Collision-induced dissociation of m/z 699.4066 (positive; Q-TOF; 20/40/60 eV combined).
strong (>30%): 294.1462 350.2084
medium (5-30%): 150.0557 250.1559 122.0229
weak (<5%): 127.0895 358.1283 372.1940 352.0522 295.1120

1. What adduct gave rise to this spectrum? [2M+H]+
2. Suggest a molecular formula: C18H27N3O4
3. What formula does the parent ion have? C36H55N6O8+
4. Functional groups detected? amide; carbamate; pyridine; pyrrolidine
5. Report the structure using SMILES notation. C1C(C)C(NC(=O)OC(C)(C)C)CN1C(=O)c1ccc(OCC)nc1
